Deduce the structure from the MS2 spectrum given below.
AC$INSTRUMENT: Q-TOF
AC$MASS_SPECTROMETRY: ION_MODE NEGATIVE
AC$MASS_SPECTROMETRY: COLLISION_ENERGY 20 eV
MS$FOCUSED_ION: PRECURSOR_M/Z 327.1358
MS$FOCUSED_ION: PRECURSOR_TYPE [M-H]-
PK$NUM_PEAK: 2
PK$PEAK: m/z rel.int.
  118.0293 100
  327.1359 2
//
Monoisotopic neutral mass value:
328.1423
What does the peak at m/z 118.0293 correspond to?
C7H4NO-
Which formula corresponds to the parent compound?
C18H20N2O4
What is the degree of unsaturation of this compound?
10
SMILES:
C1(C(=O)O)CC2CCCCC2N1C(=O)COc1ccc(C#N)cc1
Give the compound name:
1-[2-(4-cyanophenoxy)acetyl]-octahydro-1H-indole-2-carboxylic acid
